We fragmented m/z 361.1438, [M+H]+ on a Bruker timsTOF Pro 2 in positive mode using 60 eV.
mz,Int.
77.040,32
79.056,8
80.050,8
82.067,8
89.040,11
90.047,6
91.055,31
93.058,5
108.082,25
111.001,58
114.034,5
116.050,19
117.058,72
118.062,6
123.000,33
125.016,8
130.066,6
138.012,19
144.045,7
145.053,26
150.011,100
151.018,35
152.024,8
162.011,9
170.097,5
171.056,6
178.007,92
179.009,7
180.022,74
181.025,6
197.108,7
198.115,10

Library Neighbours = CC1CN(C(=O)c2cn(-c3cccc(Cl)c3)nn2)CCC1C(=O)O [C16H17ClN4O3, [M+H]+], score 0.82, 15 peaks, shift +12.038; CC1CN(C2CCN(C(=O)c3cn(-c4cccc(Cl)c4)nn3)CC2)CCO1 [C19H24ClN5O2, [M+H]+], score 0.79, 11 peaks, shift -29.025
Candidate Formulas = C18H21ClN4O2 (+3.4 ppm), C14H19F3N6S (+5.9 ppm), C19H16N6O2 (+8.5 ppm); 91 CHNOPSFCl formulas within 10 ppm
Formula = C18H21ClN4O2
Fragments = 117.058 C8H7N+; 111.001 C6H4Cl+; 108.082 C7H10N+; 91.055 C7H7+; 77.040 C6H5+
Smiles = CCOC1CC2(CCN(C(=O)c3cn(-c4cccc(Cl)c4)nn3)C2)C1
